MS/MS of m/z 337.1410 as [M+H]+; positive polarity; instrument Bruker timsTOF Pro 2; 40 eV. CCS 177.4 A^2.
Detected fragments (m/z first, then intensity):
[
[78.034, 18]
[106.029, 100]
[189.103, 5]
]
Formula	C17H16N6O2
Fragments	189.103 C11H13N2O+, 106.029 C6H4NO+, 78.034 C5H4N+
Groups	amide; pyridine; piperidine; pyrimidine
Smiles	O=C(c1cccnc1)N1CCCCC1c1nc(-c2ncccn2)no1
